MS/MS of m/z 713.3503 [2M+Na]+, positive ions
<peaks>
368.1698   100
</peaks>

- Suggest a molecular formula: C17H23N5O3
- How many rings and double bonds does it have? 9
- MS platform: Bruker timsTOF Pro 2
- Energy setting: 40 eV
- Collision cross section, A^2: 260.5
